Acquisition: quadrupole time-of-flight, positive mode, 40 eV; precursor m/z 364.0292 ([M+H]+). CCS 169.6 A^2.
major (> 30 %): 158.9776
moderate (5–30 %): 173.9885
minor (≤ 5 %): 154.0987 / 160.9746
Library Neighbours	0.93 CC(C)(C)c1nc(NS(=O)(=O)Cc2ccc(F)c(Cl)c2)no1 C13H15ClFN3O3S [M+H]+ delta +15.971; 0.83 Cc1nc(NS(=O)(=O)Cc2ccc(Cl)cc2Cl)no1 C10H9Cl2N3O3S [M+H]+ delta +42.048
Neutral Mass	363.0211
Candidate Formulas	C13H15Cl2N3O3S (+2.2 ppm), C10H8F6N3O3P (+3.2 ppm), C11H17Cl2FNO5P (+3.8 ppm), C14H8Cl2FN7 (+4.7 ppm), C12HF4N9O (-5.8 ppm); 137 CHNOPSFCl formulas within 10 ppm
Formula	C13H15Cl2N3O3S
Smiles	CC(C)(C)c1nc(NS(=O)(=O)Cc2ccc(Cl)cc2Cl)no1
Name	N-(5-tert-butyl-1,2,4-oxadiazol-3-yl)-1-(2,4-dichlorophenyl)methanesulfonamide
